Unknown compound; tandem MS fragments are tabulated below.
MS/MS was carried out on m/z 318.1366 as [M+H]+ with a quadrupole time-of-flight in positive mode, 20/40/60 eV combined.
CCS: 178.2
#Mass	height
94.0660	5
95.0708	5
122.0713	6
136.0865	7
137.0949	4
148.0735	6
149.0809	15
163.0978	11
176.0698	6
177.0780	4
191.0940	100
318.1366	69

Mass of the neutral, [M+H]+ basis: 318.1366 - 1.0073 = 317.1293 Da
Mass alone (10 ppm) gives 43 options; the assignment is C15H16FN5O2, error +1.6 ppm, RDBE 10.
Explaining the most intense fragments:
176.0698 C10H10NO2+, loss of C5H7FN4
163.0978 C8H11N4+, loss of C7H6FNO2
149.0809 C7H9N4+, loss of C8H8FNO2
136.0865 C7H10N3+, loss of C8H7FN2O2
Fragment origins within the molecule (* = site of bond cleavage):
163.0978 *C1=C(C)N(C)c2ncnn2C1C
Best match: CC1=C(C(=O)Nc2ccc(O)cc2F)C(C)n2ncnc2N1C [C15H16FN5O2]
